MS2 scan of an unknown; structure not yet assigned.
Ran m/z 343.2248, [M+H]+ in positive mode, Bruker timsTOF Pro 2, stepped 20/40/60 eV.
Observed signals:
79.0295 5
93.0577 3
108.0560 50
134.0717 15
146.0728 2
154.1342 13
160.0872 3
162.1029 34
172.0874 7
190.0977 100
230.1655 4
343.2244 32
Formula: C18H26N6O
Smiles: CC(C)(C)Cc1cc(NC(=O)C2CCN(c3cnccn3)CC2)[nH]n1
